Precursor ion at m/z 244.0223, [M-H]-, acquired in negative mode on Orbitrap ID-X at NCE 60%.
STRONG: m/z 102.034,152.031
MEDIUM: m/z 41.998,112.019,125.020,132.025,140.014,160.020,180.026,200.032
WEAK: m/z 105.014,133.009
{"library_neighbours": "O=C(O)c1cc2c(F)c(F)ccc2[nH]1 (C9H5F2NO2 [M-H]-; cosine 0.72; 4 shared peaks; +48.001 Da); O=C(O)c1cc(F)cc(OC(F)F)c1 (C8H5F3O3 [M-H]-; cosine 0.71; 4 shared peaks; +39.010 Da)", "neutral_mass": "245.0300", "formula": "C10H6F3NO3", "precursor_ion": "C10H5F3NO3-", "fragments": "152.031 C8H4F2N-, 112.019 C8H2N-, 102.034 C7H4N-", "smiles": "Cc1cc(C(F)(F)F)c2cc(C(=O)O)oc2n1"}
